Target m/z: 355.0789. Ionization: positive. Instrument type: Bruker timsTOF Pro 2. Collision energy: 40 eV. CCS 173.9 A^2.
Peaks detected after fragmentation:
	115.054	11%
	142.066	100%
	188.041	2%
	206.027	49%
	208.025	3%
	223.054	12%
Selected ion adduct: [M+H]+
Which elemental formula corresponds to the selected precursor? C15H19N2O4S2+
Determine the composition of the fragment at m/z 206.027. C10H8NO2S+
Formula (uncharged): C15H18N2O4S2
What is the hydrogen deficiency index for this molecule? 8
Proposed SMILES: Cc1cnc2c(S(=O)(=O)NC3(C)CCS(=O)(=O)C3)cccc2c1
